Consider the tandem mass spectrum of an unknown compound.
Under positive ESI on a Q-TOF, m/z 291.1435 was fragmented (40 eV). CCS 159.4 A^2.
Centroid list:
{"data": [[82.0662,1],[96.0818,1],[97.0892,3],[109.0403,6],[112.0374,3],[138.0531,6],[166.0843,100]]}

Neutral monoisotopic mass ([M+H]+): 291.1435 - 1.0073 = 290.1362 Da
Elemental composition C12H17F3N4O (+2.7 ppm, RDBE 5), picked from 21 formulas within 10 ppm.
Diagnostic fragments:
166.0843 C7H11F3N+, loss of C5H7N3O
138.0531 C5H7F3N+, loss of C7H11N3O
109.0403 C5H5N2O+, loss of C7H13F3N2
97.0892 C6H11N+, loss of C6H7F3N3O
Fragments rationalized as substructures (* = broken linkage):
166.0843 *C1CCC(C(F)(F)F)N(C)C1
109.0403 *C(=O)c1cn(C)cn1
97.0892 *C1CCC(*)N(C)C1
We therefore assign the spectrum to CN1CC(NC(=O)c2cn(C)cn2)CCC1C(F)(F)F, a compound of formula C12H17F3N4O.
